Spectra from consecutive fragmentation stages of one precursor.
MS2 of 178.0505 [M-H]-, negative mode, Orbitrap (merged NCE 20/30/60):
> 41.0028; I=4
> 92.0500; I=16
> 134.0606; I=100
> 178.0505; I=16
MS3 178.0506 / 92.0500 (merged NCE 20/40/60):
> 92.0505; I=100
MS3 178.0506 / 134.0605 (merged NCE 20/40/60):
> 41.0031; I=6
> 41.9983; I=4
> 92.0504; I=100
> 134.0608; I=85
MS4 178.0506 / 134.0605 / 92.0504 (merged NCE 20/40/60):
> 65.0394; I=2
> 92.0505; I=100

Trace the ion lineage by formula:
C9H8NO3-, minus C3H2O3 gives C6H6N-
C9H8NO3-, minus CO2 gives C8H8NO-, minus C2H2O gives C6H6N-
- Formula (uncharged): C9H9NO3
- Propose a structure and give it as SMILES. CC(=O)Nc1ccc(C(=O)O)cc1
- Compound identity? 4-Acetamidobenzoic acid
